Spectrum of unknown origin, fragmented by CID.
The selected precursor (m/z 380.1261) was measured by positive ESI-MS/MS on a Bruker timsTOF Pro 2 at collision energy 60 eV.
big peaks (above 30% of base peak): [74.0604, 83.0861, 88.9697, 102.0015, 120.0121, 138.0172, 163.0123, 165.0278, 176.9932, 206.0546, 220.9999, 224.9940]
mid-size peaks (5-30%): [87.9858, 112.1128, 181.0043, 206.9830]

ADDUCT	[M+H]+
FORMULA	C15H20F3N3O3S
SMILES	CN(C(=O)CS(=O)Cc1nc(O)cc(C(F)(F)F)n1)C1CCCCC1
